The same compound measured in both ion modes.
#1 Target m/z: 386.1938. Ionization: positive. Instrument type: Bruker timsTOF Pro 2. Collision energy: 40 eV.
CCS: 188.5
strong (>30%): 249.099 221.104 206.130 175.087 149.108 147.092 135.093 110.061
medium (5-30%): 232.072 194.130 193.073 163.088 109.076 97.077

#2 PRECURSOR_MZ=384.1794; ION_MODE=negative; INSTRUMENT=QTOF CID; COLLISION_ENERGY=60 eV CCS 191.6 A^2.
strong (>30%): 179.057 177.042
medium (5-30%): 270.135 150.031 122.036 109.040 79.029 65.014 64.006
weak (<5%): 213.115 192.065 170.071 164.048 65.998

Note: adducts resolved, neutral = 385.1865 from 386.1938 as [M+H]+; 385.1867 from 384.1794 as [M-H]-.
formula: C18H23N7O3
fragments: from the [M+H]+ precursor, 221.104 C10H13N4O2+, 206.130 C11H16N3O+, 175.087 C10H11N2O+, 147.092 C9H11N2+, 110.061 C6H8NO+
smiles: c1(NCC2CC(=O)N(C)C2c2cnn(C)c2C)c(C#N)c(=O)n(C)c(=O)n1C
